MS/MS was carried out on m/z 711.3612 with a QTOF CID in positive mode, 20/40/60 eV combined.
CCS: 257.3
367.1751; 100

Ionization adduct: [2M+Na]+. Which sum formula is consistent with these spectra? C18H24N4O3.
